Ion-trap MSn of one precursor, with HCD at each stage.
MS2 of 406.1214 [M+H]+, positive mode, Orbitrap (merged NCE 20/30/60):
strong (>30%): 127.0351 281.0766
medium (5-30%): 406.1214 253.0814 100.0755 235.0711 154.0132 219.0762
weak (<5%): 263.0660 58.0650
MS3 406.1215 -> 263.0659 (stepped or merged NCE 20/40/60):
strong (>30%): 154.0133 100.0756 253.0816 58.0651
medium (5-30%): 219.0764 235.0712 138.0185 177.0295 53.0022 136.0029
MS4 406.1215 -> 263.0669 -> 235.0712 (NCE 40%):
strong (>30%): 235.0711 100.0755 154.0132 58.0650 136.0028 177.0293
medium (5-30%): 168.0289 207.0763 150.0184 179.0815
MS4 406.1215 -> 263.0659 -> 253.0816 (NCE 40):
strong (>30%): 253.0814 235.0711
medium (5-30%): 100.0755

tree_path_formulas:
C19H18F2N3O5+ -(C7H7F2N)-> C12H11N2O5+
Formula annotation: C19H17F2N3O5. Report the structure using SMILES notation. n12cc(C(=O)NCc3ccc(F)cc3F)c(=O)c(O)c1C(=O)N1C(C)COC1C2. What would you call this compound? Cabotegravir.
